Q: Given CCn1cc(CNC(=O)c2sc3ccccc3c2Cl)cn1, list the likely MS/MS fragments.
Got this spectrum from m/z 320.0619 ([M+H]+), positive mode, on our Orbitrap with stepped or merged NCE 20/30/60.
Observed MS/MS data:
# ProductMz,intensity,ion
320.0623,610,C15H15ClN3OS+
194.9667,179,C9H4ClOS+
109.0759,1000,C6H9N2+
97.0759,204,C5H9N2+
81.0443,606,C4H5N2+
54.0336,49,
